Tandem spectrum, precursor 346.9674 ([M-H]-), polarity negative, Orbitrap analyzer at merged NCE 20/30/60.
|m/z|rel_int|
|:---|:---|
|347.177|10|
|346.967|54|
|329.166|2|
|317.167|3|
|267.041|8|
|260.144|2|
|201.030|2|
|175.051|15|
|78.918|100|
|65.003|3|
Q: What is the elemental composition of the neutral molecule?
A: C14H9BrN2O4
Q: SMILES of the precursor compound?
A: CN1C(=O)c2ccc(NC(=O)c3ccc(Br)o3)cc2C1=O
Q: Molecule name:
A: 5-bromo-N-(2-methyl-1,3-dioxo-2,3-dihydro-1H-isoindol-5-yl)furan-2-carboxamide
